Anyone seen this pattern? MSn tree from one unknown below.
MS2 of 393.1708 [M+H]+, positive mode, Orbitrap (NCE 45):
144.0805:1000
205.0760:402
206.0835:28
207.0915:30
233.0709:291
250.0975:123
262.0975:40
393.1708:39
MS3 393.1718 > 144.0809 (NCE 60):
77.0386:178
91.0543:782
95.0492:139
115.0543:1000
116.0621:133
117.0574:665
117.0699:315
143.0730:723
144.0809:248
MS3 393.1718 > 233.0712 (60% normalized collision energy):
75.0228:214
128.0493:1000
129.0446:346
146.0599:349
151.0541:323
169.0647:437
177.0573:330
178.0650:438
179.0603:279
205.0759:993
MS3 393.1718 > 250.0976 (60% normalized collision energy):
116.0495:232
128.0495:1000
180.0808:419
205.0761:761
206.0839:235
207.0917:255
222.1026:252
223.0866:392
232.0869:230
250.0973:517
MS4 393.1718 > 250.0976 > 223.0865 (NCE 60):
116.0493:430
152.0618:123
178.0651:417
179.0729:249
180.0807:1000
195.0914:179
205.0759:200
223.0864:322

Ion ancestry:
C25H21N4O+ -(C15H11N3O)-> C10H10N+
C25H21N4O+ -(C10H12N2)-> C15H9N2O+
C25H21N4O+ -(C10H9N)-> C15H12N3O+ -(CHN)-> C14H11N2O+
{"formula": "C25H20N4O", "smiles": "O=C(NCCc1c[nH]c2ccccc12)c1cc(-c2cccnc2)nc2ccccc12"}
